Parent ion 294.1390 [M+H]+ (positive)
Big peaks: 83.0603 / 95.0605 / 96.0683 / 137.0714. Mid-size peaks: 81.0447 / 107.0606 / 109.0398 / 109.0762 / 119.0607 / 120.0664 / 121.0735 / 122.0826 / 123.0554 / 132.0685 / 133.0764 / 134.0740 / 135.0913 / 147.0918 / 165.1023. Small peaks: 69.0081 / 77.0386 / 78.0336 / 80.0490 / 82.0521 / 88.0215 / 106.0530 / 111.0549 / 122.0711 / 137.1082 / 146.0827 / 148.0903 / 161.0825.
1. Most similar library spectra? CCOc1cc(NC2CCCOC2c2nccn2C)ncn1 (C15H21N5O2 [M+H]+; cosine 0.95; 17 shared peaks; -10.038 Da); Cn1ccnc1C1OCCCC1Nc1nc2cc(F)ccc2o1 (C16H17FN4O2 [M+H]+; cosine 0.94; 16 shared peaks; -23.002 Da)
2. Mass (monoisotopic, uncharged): 293.1310
3. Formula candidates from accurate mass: C13H19N5OS (+2.4 ppm), C11H24N3O2PS (-3.3 ppm), C10H17F2N5O3 (+6.1 ppm), C13H16FN5O2 (+10.0 ppm); 22 CHNOPSFCl formulas within 10 ppm
4. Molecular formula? C13H19N5OS
5. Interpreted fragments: 137.0714 C7H9N2O+; 123.0554 C6H7N2O+; 109.0762 C6H9N2+; 107.0606 C6H7N2+; 96.0683 C5H8N2+; 95.0605 C5H7N2+; 83.0603 C4H7N2+; 81.0447 C4H5N2+
6. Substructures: imidazole
7. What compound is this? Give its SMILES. CCc1nsc(NC2CCCOC2c2nccn2C)n1
8. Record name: 3-ethyl-N-[(2S,3S)-2-(1-methyl-1H-imidazol-2-yl)oxan-3-yl]-1,2,4-thiadiazol-5-amine
9. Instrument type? Bruker timsTOF Pro 2
10. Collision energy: 60 eV
11. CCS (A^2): 165.1
